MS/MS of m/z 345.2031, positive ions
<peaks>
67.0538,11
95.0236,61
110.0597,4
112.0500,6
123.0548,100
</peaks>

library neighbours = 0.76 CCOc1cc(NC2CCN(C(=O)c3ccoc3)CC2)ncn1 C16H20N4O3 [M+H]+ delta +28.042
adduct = [M+H]+
formula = C17H24N6O2
fragments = 123.0548 C6H7N2O+, 112.0500 C4H6N3O+, 110.0597 C6H8NO+, 95.0236 C4H3N2O+, 67.0538 C5H7+
name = 3-ETHOXY-N-[1-(1-ETHYL-1H-PYRAZOLE-5-CARBONYL)PIPERIDIN-4-YL]PYRAZIN-2-AMINE
smiles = CCOc1nccnc1NC1CCN(C(=O)c2ccnn2CC)CC1
instrument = Orbitrap ID-X
collision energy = NCE 60%
